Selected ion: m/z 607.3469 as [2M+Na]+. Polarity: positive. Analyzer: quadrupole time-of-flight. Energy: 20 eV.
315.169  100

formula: C16H24N2O3
precursor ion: C32H48N4NaO6+
